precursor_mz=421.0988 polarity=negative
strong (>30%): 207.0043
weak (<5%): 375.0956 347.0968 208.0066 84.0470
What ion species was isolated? [M+HCOO]-
What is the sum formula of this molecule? C19H21ClN2O2S
Major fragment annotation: 207.0043 C11H8ClS-
What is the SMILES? CC(=O)NC1CCCN(C(=O)c2cc(C)c(-c3cccc(Cl)c3)s2)C1
Which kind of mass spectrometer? Bruker timsTOF Pro 2
Energy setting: 40 eV
CCS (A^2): 206.2
